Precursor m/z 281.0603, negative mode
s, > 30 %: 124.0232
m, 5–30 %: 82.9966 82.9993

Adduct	[M-H]-
Formula	C12H14N2O4S
Groups	carboxylic acid; amide; morpholine; thiazole
Smiles	O=C(O)C1COCCN1C(=O)c1csc(C2CC2)n1
Instrument	Bruker timsTOF Pro 2
Collision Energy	60 eV
Ccs	169.0
